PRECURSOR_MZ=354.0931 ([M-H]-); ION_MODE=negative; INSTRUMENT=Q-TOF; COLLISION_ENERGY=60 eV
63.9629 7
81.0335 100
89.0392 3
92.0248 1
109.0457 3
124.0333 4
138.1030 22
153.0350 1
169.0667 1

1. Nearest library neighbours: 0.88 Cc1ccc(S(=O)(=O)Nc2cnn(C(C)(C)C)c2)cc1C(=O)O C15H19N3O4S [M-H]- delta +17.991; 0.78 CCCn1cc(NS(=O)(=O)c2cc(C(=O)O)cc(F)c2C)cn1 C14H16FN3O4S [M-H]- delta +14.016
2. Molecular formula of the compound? C15H18FN3O4S
3. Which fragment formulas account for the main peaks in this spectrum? 138.1030 C7H12N3-, 109.0457 C7H6F-, 63.9629 O2S-
4. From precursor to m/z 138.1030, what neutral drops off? C8H5FO4S
5. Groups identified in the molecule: carboxylic acid, sulfonamide, benzene ring, pyrazole, aryl fluoride
6. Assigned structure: c1(F)cc(C(=O)O)cc(S(=O)(=O)Nc2cnn(C(C)(C)C)c2)c1C
